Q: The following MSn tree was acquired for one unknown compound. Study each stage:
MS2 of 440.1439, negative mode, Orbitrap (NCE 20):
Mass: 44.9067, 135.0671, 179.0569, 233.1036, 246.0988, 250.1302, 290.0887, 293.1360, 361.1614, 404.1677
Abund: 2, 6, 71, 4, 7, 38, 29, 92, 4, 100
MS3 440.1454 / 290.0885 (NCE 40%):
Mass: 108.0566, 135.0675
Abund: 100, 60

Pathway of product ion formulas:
C17H23ClN7O5-, minus C5H11ClN2O gives C12H12N5O4-
What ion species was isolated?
[M+Cl]-
Q: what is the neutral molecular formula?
C17H23N7O5
What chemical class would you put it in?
Amino acids, peptides, and analogues
Output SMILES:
CN1C(=O)CC(C(=O)NC(Cc2cnc[nH]2)C(=O)N2CCCC2C(N)=O)NC1=O
Compound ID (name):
Taltirelin
